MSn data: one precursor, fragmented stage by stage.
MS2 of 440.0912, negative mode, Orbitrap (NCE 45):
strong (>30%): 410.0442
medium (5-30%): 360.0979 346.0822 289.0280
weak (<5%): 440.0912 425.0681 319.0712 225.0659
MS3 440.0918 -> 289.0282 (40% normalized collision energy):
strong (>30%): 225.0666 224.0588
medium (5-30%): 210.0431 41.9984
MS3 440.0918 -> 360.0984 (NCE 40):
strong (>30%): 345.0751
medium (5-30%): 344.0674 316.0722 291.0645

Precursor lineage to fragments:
C21H18N3O6S- -(C8H9NO2)-> C13H9N2O4S-
Adduct: [M-H]-
Formula: C21H19N3O6S
Smiles: COc1ccc(OC)c(NS(=O)(=O)c2ccc3c(c2)C(=O)N(C)c2ncccc2O3)c1
Name: N-(2,5-dimethoxyphenyl)-11-methyl-10-oxo-10,11-dihydropyrido[3,2-b][1,4]benzoxazepine-8-sulfonamide
